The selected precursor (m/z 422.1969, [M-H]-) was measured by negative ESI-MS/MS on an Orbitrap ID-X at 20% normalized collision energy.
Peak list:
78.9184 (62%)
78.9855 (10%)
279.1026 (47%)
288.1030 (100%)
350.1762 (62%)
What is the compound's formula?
C25H29NO5
Formula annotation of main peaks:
350.1762 C22H24NO3-, 288.1030 C19H14NO2-, 279.1026 C18H15O3-
Propose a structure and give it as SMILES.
COCCCNC(=O)C(C)Oc1cc(C)cc2oc(=O)c(Cc3ccccc3)c(C)c12
